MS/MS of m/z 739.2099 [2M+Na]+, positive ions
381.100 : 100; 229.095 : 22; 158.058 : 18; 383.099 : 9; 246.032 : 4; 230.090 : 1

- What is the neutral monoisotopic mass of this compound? 358.1100
- Molecular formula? C17H18N4O3S
- Which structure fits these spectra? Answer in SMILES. Cc1cc(C)c(CNC(=O)CCn2cnc3sccc3c2=O)c(=O)[nH]1
- MS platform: Bruker timsTOF Pro 2
- CE: 60 eV
- Collision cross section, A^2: 236.6
